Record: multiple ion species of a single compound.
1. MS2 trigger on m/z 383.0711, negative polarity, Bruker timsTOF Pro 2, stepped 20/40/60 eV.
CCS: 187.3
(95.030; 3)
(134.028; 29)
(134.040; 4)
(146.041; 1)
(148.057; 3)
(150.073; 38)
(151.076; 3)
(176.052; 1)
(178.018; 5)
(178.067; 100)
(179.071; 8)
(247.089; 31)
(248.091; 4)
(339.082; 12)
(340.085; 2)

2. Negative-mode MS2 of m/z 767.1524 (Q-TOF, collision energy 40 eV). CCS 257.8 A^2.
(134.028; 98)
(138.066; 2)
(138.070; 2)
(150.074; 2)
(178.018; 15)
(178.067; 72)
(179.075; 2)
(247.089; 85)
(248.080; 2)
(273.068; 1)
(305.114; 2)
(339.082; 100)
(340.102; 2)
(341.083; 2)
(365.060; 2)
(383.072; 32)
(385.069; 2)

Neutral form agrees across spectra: 384.0784 from 383.0711 as [M-H]-, 384.0798 from 767.1524 as [2M-H]-.
{"formula": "C16H17FN2O6S", "fragments": "from the [2M-H]- precursor, 383.072 C16H16FN2O6S-; 339.082 C15H16FN2O4S-; 247.089 C13H12FN2O2-; 178.067 C10H9FNO-; 134.028 C4H8NO2S-", "smiles": "O=C(O)C1CS(=O)(=O)CCN1C(=O)C1CCN(c2ccc(F)cc2)C1=O"}
